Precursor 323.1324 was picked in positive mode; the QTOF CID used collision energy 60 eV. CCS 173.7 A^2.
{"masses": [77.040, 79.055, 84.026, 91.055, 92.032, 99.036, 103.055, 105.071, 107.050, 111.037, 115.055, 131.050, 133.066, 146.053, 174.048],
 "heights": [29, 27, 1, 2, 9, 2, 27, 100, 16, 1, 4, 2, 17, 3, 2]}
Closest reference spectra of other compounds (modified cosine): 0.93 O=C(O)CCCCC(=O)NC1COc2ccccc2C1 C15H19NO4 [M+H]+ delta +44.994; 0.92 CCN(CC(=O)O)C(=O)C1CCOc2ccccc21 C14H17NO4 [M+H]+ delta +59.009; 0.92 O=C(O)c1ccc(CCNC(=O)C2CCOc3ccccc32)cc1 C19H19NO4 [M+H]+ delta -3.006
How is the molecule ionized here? [M+H]+
Formulas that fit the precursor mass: C15H16F2N4O2 (+3.1 ppm), C11H21F3O7 (+3.7 ppm), C14H26O4S2 (-6.6 ppm); 49 CHNOPSFCl formulas within 10 ppm
Formula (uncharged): C15H16F2N4O2
Translate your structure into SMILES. O=C(Nc1cnn(CC(F)F)c1)NC1COc2ccccc2C1
What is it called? 3-[1-(2,2-difluoroethyl)-1H-pyrazol-4-yl]-1-(3,4-dihydro-2H-1-benzopyran-3-yl)urea
